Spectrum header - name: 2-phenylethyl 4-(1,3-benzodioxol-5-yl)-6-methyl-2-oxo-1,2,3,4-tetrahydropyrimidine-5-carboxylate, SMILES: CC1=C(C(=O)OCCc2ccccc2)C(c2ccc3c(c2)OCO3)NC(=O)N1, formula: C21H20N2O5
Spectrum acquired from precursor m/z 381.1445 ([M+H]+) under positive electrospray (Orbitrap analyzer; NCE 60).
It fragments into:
(216.0651 0.02)
(199.0388 0.12)
(188.0703 0.10)
(176.0340 0.05)
(175.0389 0.15)
(173.0594 0.03)
(158.0592 0.02)
(150.0546 0.04)
(105.0695 1.00)
(103.0538 0.07)
(95.0489 0.03)
(79.0538 0.09)
